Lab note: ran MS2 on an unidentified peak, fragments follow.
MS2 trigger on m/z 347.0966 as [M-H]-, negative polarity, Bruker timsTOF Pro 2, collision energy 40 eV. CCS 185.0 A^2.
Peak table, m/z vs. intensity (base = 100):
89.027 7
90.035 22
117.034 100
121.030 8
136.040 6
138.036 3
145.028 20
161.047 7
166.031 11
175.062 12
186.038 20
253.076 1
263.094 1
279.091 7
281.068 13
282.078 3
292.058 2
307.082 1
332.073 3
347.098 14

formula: C16H14F2N4O3
smiles: n1nc2cc(C(=O)NCc3ccc(OC(F)F)c(OC)c3)ccc2[nH]1
